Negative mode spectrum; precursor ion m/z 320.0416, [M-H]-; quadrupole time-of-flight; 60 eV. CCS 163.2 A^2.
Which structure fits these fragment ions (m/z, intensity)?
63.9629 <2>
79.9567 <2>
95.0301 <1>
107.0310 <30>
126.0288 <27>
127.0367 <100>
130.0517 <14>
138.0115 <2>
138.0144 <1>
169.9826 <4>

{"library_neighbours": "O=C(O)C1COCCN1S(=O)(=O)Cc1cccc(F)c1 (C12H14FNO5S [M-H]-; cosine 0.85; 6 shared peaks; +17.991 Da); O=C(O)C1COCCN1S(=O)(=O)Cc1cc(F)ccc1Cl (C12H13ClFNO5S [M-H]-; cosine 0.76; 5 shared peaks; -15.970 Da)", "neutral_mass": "321.0482", "formula": "C12H13F2NO5S", "smiles": "O=C(O)C1COCCN1S(=O)(=O)Cc1cccc(F)c1F"}
